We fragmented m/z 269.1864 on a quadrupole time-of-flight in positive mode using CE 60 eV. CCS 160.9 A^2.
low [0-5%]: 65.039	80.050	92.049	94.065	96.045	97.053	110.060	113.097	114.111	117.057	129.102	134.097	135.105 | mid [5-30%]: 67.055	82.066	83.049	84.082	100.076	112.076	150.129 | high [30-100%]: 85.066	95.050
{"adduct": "[M+H]+", "formula": "C14H24N2O3", "smiles": "CCOC1(C(=O)N2CC(C)C(C(N)=O)C2)CCCC1"}
